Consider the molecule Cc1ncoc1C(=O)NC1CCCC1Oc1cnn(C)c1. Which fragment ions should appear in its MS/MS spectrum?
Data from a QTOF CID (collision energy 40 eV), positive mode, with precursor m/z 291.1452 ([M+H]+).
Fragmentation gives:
30-100%: 82.0292 [C4H4NO+] / 110.0243 [C5H4NO2+] | 5-30%: 99.0559 [C4H7N2O+] / 127.0510 [C5H7N2O2+] | 0-5%: 84.0811 [C5H10N+]
Ion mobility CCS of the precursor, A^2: 168.5
